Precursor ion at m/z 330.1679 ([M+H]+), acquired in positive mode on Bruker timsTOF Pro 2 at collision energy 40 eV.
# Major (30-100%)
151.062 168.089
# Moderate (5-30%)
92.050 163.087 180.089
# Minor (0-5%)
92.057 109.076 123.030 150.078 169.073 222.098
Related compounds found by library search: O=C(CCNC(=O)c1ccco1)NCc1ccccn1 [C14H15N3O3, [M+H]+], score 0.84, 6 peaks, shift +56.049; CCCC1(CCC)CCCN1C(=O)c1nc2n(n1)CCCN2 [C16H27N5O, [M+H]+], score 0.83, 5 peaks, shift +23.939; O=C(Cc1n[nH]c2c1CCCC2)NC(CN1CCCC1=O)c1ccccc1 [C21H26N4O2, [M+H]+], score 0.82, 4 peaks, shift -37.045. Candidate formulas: C15H19N7O2 (+1.8 ppm), C19H23NO4 (-6.3 ppm), C12H29ClN3O3P (-8.8 ppm); 40 CHNOPSFCl formulas within 10 ppm. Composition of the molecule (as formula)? C15H19N7O2. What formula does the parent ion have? C15H20N7O2+. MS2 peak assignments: 180.089 C7H10N5O+; 168.089 C6H10N5O+; 163.087 C9H11N2O+; 151.062 C6H7N4O+; 92.050 C6H6N+. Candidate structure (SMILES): O=C(CCNC(=O)c1nc2n(n1)CCCN2)NCc1cccnc1.
